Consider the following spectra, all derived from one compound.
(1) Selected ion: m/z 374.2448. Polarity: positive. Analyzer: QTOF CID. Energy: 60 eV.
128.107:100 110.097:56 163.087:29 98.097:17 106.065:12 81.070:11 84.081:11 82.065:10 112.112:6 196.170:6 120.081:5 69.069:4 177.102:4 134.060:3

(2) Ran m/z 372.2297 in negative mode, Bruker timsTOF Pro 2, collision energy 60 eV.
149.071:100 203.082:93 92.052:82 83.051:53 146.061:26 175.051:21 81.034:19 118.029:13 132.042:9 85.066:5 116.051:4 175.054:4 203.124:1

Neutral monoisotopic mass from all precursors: 373.2375 from 374.2448 as [M+H]+, 373.2370 from 372.2297 as [M-H]-.
{"formula": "C21H31N3O3", "fragments": "from the [M+H]+ precursor, 163.087 C9H11N2O+; 128.107 C7H14NO+; 110.097 C7H12N+; 106.065 C7H8N+; 98.097 C6H12N+", "smiles": "CNC(=O)c1cccc(NC(=O)C(C)N2CCC(OC3CCCC3)CC2)c1"}
